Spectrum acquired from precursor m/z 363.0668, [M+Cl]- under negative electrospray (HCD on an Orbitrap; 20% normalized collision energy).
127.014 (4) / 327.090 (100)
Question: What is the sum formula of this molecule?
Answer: C18H17ClN2O2
Question: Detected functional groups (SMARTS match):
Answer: amide; benzene ring; aryl chloride
Question: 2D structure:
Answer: Cc1c(NC(=O)c2cccc(Cl)c2)cccc1NC(=O)C1CC1
